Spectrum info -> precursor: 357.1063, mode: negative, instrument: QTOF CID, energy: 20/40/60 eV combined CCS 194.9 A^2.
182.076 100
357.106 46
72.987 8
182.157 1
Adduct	[M-H]-
Formula	C14H22N4O3S2
Fragments	182.076 C8H12N3S-
Name	3-(5-cyclohexyl-1,3,4-thiadiazol-2-yl)-1-(1,1-dioxo-1lambda6-thian-4-yl)urea
Smiles	O=C(Nc1nnc(C2CCCCC2)s1)NC1CCS(=O)(=O)CC1
